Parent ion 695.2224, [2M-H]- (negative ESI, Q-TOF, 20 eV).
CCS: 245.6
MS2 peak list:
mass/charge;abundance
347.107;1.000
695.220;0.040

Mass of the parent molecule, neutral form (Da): 348.1144
Determine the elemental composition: C17H20N2O4S
Key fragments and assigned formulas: 347.107 C17H19N2O4S-
